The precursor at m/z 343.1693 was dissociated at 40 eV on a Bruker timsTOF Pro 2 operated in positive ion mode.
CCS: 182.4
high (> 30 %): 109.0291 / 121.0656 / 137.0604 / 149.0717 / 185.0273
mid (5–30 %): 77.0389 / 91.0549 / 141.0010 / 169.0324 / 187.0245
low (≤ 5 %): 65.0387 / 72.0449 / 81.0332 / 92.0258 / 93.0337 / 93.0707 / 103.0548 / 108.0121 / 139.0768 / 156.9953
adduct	[M+H]+
neutral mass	342.1613
precursor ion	C16H27N2O4S+
fragments	185.0273 C8H9O3S+, 169.0324 C8H9O2S+, 121.0656 C8H9O+, 91.0549 C7H7+, 77.0389 C6H5+
diagnostic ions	77.0389 = phenyl
formula	C16H26N2O4S
rdbe	5
groups	amide; sulfonamide; benzene ring
smiles	c1cc(OCC)ccc1S(=O)(=O)NC(CC(C)C)C(=O)N(C)C
